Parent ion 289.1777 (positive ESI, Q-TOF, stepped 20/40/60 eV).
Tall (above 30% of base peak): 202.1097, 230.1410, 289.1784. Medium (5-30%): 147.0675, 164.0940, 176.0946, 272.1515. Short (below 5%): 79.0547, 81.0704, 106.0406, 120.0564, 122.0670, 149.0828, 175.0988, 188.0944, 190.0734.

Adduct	[M+H]+
Neutral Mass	288.1699
Fragments	272.1515 C14H18N5O+; 230.1410 C12H16N5+; 202.1097 C10H12N5+; 164.0940 C7H10N5+; 147.0675 C7H7N4+
Neutral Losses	H3N (ammonia) to 272.1515
Formula	C14H20N6O
Rdbe	8
Smiles	Cc1nc(N2CCCCC2CC(N)=O)c2cnn(C)c2n1
